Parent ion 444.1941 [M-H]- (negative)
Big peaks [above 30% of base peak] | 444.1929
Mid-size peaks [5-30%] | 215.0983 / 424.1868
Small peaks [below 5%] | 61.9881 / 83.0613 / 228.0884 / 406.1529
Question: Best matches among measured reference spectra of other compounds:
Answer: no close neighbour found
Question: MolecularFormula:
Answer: C24H24FN7O
Question: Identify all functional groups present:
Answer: amide; benzene ring; pyridine; imidazole; aryl fluoride
Question: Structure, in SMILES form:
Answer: Cc1cc(F)c(C(=O)Nc2cccc(-c3nncn3C(C)C)n2)cc1-n1cnc(C2CC2)c1
Question: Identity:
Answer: Selonsertib
Question: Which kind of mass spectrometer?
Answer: Orbitrap ID-X
Question: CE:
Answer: 20% (normalized)
